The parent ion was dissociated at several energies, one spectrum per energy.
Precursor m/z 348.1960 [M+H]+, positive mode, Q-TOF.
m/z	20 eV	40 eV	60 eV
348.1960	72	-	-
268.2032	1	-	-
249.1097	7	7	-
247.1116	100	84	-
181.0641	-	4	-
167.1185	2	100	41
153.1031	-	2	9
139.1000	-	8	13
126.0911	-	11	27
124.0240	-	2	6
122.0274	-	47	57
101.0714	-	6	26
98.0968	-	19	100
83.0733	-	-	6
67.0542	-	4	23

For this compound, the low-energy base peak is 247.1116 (C10H19N2O3S+) and the high-energy base peak is 98.0968 (C6H12N+).
Q: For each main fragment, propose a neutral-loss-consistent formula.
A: 247.1116 C10H19N2O3S+; 167.1185 C9H15N2O+; 139.1000 C8H13NO+; 126.0911 C7H12NO+; 122.0274 C3H8NO2S+; 101.0714 C4H9N2O+; 98.0968 C6H12N+; 67.0542 C5H7+
Q: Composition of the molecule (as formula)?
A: C15H29N3O4S
Q: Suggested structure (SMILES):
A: N(C)(CC(=O)N(C)C1CCCC1N1CCC(OC)C1)S(C)(=O)=O
Q: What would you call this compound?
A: N-[(1R,2S)-2-(3-methoxypyrrolidin-1-yl)cyclopentyl]-N-methyl-2-(N-methylmethanesulfonamido)acetamide
